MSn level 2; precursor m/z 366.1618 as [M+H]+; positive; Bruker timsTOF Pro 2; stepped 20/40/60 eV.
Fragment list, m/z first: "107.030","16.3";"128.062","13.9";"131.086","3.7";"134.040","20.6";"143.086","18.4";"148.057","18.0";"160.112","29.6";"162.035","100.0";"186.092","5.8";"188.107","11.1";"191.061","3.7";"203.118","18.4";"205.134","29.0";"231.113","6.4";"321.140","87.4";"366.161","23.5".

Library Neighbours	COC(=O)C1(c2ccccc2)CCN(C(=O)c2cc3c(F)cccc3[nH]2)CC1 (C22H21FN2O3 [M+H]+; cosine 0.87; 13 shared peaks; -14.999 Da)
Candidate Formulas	C21H20FN3O2 (+1.6 ppm), C11H18F3N9O2 (+2.7 ppm), C13H24F5N3OS (-4.1 ppm), C18H21F6N (-9.0 ppm); 73 CHNOPSFCl formulas within 10 ppm
Formula	C21H20FN3O2
Precursor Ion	C21H21FN3O2+
Fragments	321.140 C20H18FN2O+, 162.035 C9H5FNO+, 160.112 C11H14N+, 143.086 C11H11+, 134.040 C8H5FN+
Neutral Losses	CH3NO (formamide (or NH3 + CO)) to 321.140
Smiles	c1cc(F)cc2cc(C(=O)N3CCC(C(N)=O)(c4ccccc4)CC3)[nH]c12
